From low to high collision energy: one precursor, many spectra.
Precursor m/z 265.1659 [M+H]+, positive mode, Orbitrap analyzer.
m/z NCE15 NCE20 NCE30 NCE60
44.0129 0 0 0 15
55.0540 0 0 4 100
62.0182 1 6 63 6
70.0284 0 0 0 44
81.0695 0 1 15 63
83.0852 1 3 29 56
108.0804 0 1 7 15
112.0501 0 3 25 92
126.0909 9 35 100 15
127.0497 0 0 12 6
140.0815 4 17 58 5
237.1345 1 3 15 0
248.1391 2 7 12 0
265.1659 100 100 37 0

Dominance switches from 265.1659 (C13H21N4O2+) to 55.0540 (C4H7+) across the collision energy range.
Q: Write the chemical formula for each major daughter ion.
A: 248.1391 C13H18N3O2+, 237.1345 C11H17N4O2+, 140.0815 C6H10N3O+, 126.0909 C7H12NO+, 112.0501 C4H6N3O+, 108.0804 C7H10N+, 83.0852 C6H11+, 81.0695 C6H9+
Q: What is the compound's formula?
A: C13H20N4O2
Q: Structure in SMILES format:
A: CCOc1ccnc(NC2CCC(C(N)=O)CC2)n1
